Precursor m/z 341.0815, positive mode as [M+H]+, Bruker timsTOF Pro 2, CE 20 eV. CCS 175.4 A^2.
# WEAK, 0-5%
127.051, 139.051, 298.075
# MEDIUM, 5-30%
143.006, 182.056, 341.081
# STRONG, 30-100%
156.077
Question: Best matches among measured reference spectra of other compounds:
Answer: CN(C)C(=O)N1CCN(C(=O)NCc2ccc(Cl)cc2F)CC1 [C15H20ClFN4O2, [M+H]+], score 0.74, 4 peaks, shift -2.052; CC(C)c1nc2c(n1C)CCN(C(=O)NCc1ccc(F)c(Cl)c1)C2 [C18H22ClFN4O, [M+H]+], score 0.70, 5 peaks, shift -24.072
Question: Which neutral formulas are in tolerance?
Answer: C13H6F2N10 (-0.8 ppm), C14H14ClFN4O3 (+1.1 ppm), C9H16F4N2O5S (+7.7 ppm); 113 CHNOPSFCl formulas within 10 ppm
Question: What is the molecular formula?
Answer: C14H14ClFN4O3
Question: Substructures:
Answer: imide, urea, benzene ring, pyrrolidine, aryl fluoride, aryl chloride
Question: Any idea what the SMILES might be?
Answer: O=C1NC(=O)C2(CCN(C(=O)NCc3c(F)cccc3Cl)C2)N1
